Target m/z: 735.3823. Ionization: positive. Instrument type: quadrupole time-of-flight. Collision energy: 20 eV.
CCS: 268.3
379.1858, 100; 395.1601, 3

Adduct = [2M+Na]+
Neutral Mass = 356.1961
Formula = C18H24N6O2
Fragments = 379.1858 C18H24N6NaO2+
